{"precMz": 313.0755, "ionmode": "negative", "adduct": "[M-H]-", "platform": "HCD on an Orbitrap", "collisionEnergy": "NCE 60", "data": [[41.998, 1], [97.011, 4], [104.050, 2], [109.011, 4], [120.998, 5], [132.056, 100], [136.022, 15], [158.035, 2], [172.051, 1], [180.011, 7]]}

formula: C15H14N4O2S
rdbe: 11
smiles: Cc1ccsc1C(=O)NCC(=O)Nc1nc2ccccc2[nH]1
name: N-(1H-1,3-BENZODIAZOL-2-YL)-2-[(3-METHYLTHIOPHEN-2-YL)FORMAMIDO]ACETAMIDE
